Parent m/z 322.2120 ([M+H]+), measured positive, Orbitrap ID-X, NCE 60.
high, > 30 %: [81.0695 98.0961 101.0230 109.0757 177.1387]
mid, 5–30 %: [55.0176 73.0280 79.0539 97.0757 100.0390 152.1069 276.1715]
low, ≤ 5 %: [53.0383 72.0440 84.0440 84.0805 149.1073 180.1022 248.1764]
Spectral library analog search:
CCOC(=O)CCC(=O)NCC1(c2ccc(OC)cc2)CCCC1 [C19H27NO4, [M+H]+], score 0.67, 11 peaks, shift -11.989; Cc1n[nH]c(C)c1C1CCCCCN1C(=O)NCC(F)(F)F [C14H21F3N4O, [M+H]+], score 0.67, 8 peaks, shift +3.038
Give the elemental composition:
C17H27N3O3
What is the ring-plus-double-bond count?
6
Suggested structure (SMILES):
CCOC(=O)CCC(=O)N1CCC(Cn2nc(C)cc2C)CC1
